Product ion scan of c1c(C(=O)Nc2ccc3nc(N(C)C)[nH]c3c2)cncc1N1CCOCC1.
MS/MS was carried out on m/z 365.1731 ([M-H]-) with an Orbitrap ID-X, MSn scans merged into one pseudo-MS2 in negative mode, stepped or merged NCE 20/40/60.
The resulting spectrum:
```
    365.173 ... 100
    349.142 ... 5
    201.078 ... 28
    187.062 ... 14
    186.054 ... 4
    174.091 ... 11
    172.039 ... 8
    159.068 ... 15
    144.044 ... 4
    131.049 ... 3
    94.030 ... 4
```
